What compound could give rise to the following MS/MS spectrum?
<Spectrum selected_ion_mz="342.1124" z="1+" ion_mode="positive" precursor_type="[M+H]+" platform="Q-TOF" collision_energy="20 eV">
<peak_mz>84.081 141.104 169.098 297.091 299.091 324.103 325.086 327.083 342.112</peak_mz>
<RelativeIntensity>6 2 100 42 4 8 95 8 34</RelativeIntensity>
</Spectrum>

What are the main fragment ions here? 325.086 C14H17N2O5S+; 324.103 C14H18N3O4S+; 297.091 C13H17N2O4S+; 169.098 C8H13N2O2+; 84.081 C5H10N+. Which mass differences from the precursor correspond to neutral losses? H3N (ammonia) to 325.086, H2O (water) to 324.103, CH3NO (formamide (or NH3 + CO)) to 297.091. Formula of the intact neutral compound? C14H19N3O5S. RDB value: 7. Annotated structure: NS(=O)(=O)c1ccc(OCC(=O)NC2CCCCNC2=O)cc1.
